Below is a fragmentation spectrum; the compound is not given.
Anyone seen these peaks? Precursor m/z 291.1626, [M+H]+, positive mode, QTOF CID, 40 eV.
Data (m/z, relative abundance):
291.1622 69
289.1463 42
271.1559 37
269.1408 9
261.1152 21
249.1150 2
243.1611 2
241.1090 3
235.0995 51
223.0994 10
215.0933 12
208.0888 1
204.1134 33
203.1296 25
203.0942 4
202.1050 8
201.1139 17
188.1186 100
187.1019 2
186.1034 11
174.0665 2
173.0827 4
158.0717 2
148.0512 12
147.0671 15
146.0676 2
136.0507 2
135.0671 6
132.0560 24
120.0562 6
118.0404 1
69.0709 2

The [M+H]+ assignment implies a neutral mass of 291.1626 - 1.0073 = 290.1553 Da.
My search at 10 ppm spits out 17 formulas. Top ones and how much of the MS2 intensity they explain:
C15H19FN4O +3.6 ppm, 94%
C15H22N4S -4.1 ppm, 46%
C15H27FS2 +5.2 ppm, 40%
C18H18N4 +7.5 ppm, 55%
C8H16F2N10 +8.9 ppm, 37%
For C15H19FN4O, m/z 271.1559 corresponds to C15H19N4O+; C18H18N4 offers no such fragment.
Going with C15H19FN4O here - most fragments fit it, +3.6 ppm off, RDBE 8.
Consistent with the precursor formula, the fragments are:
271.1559 C15H19N4O+, loss of hydrogen fluoride (FH)
261.1152 C13H14FN4O+, loss of C2H6
235.0995 C11H12FN4O+, loss of C4H8
203.1296 C11H15N4+, loss of C4H5FO
201.1139 C11H13N4+, loss of C4H7FO
Spectrum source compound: CC(C)(F)c1nc(-c2ccc(N3CCCCC3)nc2)no1, C15H19FN4O.
